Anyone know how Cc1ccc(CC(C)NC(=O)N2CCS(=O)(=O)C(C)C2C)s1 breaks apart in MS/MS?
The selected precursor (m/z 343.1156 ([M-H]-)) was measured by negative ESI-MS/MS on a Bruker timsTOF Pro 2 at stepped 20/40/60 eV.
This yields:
intense, >30%: 162.0597 [C6H12NO2S-]. moderate, 5-30%: 223.0904 [C11H15N2OS-]	223.0984. faint, <5%: 63.9625 [O2S-]	223.0875.
